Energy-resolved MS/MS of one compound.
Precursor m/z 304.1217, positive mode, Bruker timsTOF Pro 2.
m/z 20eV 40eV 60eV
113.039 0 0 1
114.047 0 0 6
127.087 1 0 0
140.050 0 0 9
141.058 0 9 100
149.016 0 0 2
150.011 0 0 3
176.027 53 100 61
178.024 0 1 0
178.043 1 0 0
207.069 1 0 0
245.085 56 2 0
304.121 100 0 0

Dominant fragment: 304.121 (C16H19ClN3O+) at low energy, 141.058 (C10H7N+) at high energy.
Ion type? [M+H]+. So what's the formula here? C16H18ClN3O. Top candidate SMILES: CNC(=O)C1CCCN1Cc1ccc(Cl)c2cccnc12.
